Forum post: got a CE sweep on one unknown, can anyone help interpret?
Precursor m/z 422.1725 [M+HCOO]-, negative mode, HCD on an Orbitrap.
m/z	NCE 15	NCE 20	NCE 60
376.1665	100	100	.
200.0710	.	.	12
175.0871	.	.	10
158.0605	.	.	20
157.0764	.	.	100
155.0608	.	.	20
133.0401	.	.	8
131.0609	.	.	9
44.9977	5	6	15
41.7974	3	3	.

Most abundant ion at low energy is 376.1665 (C22H22N3O3-); at high energy it is 157.0764 (C10H9N2-).
fragments	376.1665 C22H22N3O3-; 200.0710 C12H10NO2-; 158.0605 C10H8NO-; 157.0764 C10H9N2-; 155.0608 C10H7N2-
formula	C22H23N3O3
smiles	O=C1Cc2cc(CCCC(=O)Nc3ccccc3N3CCCC3=O)ccc2N1
